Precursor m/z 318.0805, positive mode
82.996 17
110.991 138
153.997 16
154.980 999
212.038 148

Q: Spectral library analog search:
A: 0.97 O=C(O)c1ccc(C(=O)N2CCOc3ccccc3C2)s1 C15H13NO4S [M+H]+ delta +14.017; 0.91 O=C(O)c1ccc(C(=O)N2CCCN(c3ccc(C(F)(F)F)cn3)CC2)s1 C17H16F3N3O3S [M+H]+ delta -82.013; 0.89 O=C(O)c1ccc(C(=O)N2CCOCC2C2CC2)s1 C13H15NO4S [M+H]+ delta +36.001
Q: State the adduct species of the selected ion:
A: [M+H]+
Q: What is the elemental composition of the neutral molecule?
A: C16H15NO4S
Q: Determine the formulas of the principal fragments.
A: 212.038 C9H10NO3S+; 154.980 C6H3O3S+; 110.991 C5H3OS+
Q: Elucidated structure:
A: C1(C)COc2ccccc2CN1C(=O)c1ccc(C(=O)O)s1
Q: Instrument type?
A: Bruker timsTOF Pro 2
Q: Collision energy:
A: 40 eV
Q: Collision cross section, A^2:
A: 170.9
